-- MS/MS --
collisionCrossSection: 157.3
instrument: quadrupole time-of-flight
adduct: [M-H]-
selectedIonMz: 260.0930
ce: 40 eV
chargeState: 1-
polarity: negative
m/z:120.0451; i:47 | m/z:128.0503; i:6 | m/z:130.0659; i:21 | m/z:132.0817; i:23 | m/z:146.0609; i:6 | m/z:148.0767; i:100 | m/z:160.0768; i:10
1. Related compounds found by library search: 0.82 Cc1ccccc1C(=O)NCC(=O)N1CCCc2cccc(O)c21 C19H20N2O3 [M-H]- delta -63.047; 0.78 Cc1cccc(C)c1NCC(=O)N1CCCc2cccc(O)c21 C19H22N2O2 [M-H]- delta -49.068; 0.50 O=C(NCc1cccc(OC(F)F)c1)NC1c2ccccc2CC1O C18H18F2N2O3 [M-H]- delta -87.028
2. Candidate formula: C14H15NO4
3. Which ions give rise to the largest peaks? 160.0768 C10H10NO-; 148.0767 C9H10NO-; 132.0817 C9H10N-; 130.0659 C9H8N-; 120.0451 C7H6NO-
4. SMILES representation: c12c(O)cccc1CCCN2C(=O)C1CC1C(=O)O
5. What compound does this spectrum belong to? rac-(1R,2R)-2-(8-hydroxy-1,2,3,4-tetrahydroquinoline-1-carbonyl)cyclopropane-1-carboxylic acid
